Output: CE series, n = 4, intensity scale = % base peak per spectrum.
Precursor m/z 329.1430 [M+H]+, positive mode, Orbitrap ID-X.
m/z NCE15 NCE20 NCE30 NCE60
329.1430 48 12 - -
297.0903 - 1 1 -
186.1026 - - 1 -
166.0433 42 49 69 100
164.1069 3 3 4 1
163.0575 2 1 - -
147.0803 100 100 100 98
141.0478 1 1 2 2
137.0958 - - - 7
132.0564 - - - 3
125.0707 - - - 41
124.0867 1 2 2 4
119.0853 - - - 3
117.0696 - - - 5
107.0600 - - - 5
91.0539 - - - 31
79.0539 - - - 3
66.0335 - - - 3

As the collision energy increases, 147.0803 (C10H11O+) gives way to 166.0433 (C7H8N3S+) as the dominant ion.
Assign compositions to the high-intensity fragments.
166.0433 C7H8N3S+, 147.0803 C10H11O+, 91.0539 C7H7+
What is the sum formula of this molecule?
C17H20N4OS
Give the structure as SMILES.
Cc1cc(C)nc(NC(=S)NC(=O)c2ccc(C(C)C)cc2)n1
